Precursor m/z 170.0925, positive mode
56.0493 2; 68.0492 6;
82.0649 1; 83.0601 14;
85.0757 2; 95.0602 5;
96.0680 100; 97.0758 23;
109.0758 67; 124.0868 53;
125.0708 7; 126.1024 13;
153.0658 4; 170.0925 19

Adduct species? [M+H]+. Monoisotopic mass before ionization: 169.0851. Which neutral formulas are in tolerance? C7H11N3O2 (+0.6 ppm). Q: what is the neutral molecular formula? C7H11N3O2. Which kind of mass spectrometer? Orbitrap ID-X. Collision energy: 30% (normalized).
